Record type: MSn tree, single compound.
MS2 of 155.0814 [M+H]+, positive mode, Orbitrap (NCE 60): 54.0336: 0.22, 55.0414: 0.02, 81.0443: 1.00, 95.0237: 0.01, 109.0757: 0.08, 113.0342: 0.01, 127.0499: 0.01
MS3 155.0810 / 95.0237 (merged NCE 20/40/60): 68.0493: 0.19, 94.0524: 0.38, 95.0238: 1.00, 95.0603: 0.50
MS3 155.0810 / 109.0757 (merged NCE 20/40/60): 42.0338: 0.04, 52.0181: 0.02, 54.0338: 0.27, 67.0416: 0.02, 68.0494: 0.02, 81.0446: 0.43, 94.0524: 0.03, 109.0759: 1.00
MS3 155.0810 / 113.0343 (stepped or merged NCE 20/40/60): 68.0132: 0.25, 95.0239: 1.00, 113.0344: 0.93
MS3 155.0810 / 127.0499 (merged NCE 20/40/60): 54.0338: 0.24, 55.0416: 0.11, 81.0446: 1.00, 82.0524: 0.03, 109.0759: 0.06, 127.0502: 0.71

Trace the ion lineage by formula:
C7H11N2O2+, minus C3H8O gives C4H3N2O+
C7H11N2O2+, minus CH2O2 gives C6H9N2+
C7H11N2O2+, minus C3H6 gives C4H5N2O2+
C7H11N2O2+, minus C2H4 gives C5H7N2O2+
What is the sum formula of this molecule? C7H10N2O2. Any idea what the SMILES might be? CCn1cc(CC(=O)O)cn1.
